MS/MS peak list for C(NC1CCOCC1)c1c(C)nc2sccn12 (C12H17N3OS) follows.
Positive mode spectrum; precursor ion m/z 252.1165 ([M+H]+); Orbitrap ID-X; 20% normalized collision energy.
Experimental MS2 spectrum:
139.0323 [119] "C6H7N2S+"
151.0322 [75] "C7H7N2S+"
252.1162 [999] "C12H18N3OS+"
